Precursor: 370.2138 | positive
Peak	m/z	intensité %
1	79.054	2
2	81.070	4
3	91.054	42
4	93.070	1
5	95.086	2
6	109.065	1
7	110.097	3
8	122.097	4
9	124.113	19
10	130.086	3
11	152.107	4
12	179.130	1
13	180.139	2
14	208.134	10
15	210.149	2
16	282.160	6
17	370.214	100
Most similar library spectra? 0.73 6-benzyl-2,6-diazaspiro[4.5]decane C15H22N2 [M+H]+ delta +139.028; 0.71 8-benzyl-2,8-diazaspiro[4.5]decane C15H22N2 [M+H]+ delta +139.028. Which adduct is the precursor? [M+H]+. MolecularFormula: C21H27N3O3. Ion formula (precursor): C21H28N3O3+. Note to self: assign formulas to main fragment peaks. 282.160 C17H20N3O+, 208.134 C12H18NO2+, 124.113 C8H14N+, 91.054 C7H7+, 81.070 C6H9+. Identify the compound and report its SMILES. OCC1(CN2CC3CCCC3(c3nc(Cc4ccccc4)no3)C2)COC1. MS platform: Bruker timsTOF Pro 2. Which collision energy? 20/40/60 eV combined. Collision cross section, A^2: 184.0.
